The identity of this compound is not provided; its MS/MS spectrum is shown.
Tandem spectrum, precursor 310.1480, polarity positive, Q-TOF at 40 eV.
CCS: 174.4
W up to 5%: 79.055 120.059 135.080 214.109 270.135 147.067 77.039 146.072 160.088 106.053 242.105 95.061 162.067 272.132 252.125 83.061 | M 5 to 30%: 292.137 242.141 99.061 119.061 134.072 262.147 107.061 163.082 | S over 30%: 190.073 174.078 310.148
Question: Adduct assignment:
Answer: [M+H]+
Question: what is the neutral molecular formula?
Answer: C14H17F2N5O
Question: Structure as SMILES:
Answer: Cn1ccnc1-c1cc(NC(=O)C2(C(F)F)CCCC2)[nH]n1
